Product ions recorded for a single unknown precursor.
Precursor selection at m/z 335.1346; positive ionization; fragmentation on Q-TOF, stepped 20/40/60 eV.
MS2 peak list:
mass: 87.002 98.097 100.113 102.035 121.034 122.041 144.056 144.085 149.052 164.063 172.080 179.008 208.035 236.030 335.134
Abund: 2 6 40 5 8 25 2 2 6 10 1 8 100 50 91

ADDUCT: [M+H]+
FORMULA: C16H19FN4OS
NAME: 1-(azepan-1-yl)-2-{[5-(2-fluorophenyl)-4H-1,2,4-triazol-3-yl]sulfanyl}ethan-1-one
SMILES: O=C(CSc1nnc(-c2ccccc2F)[nH]1)N1CCCCCC1
